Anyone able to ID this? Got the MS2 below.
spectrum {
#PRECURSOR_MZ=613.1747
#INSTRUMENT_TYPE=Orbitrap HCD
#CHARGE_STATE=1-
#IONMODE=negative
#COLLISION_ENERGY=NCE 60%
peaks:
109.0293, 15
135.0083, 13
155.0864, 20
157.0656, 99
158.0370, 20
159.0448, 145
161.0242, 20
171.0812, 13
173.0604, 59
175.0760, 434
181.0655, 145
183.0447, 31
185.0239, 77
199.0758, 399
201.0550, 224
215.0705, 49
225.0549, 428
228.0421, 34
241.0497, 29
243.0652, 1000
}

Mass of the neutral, [M+HCOO]- basis: 613.1747 - 44.9982 = 568.1765 Da
344 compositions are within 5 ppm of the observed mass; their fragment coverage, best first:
C33H29ClN2O5 0.0 ppm, 100%
C22H28N6O12 0.0 ppm, 100%
C30H32O9S -0.4 ppm, 100%
C26H32O14 -4.8 ppm, 100%
Parsimony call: C26H32O14 (-4.8 ppm, RDBE 11) beats C22H28N6O12, which covers the fragments equally but needs more heteroatom kinds.
Proposed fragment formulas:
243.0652 C14H11O4-, loss of C13H22O12
225.0549 C14H9O3-, loss of C13H24O13
201.0550 C12H9O3-, loss of C15H24O13
199.0758 C13H11O2-, loss of C14H22O14
159.0448 C10H7O2-, loss of C17H26O14
Identification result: Mulberroside A (C26H32O14) with SMILES OCC1OC(Oc2cc(O)cc(C=Cc3ccc(OC4OC(CO)C(O)C(O)C4O)cc3O)c2)C(O)C(O)C1O.
Is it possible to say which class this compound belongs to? Stilbene glycosides
